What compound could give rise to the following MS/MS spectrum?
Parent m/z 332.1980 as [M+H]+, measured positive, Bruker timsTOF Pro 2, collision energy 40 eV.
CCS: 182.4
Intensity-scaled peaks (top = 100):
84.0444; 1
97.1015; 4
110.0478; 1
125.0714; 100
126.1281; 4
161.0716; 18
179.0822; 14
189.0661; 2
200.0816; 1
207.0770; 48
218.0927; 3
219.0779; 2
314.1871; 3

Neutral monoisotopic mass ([M+H]+): 332.1980 - 1.0073 = 331.1907 Da
Tolerance 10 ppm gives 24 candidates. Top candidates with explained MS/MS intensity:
C18H25N3O3 +3.4 ppm, 99%
C13H26ClN7O +6.0 ppm, 66%
C12H26N7O2P +6.5 ppm, 64%
Fragment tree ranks C18H25N3O3 first (+3.4 ppm, RDBE 8).
Main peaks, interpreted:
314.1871 C18H24N3O2+, loss of water (H2O)
207.0770 C10H11N2O3+, loss of C8H15N
179.0822 C9H11N2O2+, loss of C9H15NO
161.0716 C9H9N2O+, loss of C9H17NO2
126.1281 C8H16N+, loss of C10H10N2O3
125.0714 C6H9N2O+, loss of C12H17NO2
97.1015 C7H13+, loss of C11H13N3O3
Structural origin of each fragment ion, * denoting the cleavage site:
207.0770 *C(=O)CC(*)C(=O)Nc1cnccc1OC
126.1281 *CN(*)C1CCC(C)CC1
125.0714 *Nc1cnccc1OC
97.1015 *C1CCC(C)CC1
Formula C18H25N3O3 - structure COc1ccncc1NC(=O)C1CC(=O)N(C2CCC(C)CC2)C1.
